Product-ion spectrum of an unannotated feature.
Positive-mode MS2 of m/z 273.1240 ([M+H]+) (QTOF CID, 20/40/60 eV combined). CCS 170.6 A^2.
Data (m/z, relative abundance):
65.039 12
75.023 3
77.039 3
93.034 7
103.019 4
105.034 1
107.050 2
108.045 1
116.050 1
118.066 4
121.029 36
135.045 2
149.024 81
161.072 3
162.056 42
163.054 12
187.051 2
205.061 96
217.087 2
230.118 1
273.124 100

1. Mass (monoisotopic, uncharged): 272.1161
2. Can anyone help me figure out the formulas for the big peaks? 205.061 C10H9N2O3+, 161.072 C9H9N2O+, 121.029 C7H5O2+, 103.019 C7H3O+, 93.034 C6H5O+, 77.039 C6H5+, 75.023 C6H3+, 65.039 C5H5+
3. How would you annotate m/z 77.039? C6H5+
4. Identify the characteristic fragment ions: 77.039 = phenyl
5. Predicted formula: C15H16N2O3
6. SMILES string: C=C(C)CCOC(=O)c1ccc(-c2nnc(C)o2)cc1
7. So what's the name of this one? 3-methylbut-3-en-1-yl 4-(5-methyl-1,3,4-oxadiazol-2-yl)benzoate
